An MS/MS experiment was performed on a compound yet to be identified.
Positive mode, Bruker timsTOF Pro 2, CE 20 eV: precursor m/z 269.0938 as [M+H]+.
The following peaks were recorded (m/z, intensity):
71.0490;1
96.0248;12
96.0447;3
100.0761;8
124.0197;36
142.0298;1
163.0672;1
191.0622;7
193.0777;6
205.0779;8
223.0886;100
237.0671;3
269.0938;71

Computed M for [M+H]+: 269.0938 - 1.0073 = 268.0865
Accurate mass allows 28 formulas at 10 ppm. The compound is C12H13FN2O4 (+2.2 ppm, 7 rings plus double bonds).
Major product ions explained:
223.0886 C11H12FN2O2+, loss of formic acid (or H2O + CO) (CH2O2)
205.0779 C11H10FN2O+, loss of CH4O3
193.0777 C10H10FN2O+, loss of C2H4O3
191.0622 C10H8FN2O+, loss of C2H6O3
124.0197 C6H3FNO+, loss of C6H11NO3
100.0761 C5H10NO+, loss of C7H4FNO3
96.0447 C5H6NO+, loss of C7H8FNO3
96.0248 C5H3FN+, loss of C7H11NO4
Observed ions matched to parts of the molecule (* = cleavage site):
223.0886 *C1(OC)CCN(C(=O)c2ccc(F)cn2)C1
193.0777 *C1(*)CCN(C(=O)c2ccc(F)cn2)C1
191.0622 *C1(*)CCN(C(=O)c2ccc(F)cn2)C1
124.0197 *C(=O)c1ccc(F)cn1
Assigned: 1-(5-fluoropyridine-2-carbonyl)-3-methoxypyrrolidine-3-carboxylic acid / C12H13FN2O4 / COC1(C(=O)O)CCN(C(=O)c2ccc(F)cn2)C1
